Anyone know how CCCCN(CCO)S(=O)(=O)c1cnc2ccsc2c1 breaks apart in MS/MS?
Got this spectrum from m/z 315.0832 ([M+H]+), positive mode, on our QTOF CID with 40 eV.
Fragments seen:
**major [above 30% of base peak]** 136.0224 [C7H6NS+],135.0146 [C7H5NS+],116.1079 [C6H14NO+]
**moderate [5-30%]** 152.0167,134.0067 [C7H4NS+],124.0224,151.0096,138.0178,199.9841 [C7H6NO2S2+],98.0970 [C6H12N+]
**minor [below 5%]** 109.0113,92.0503,123.0132 [C3H7O3S+],137.0101
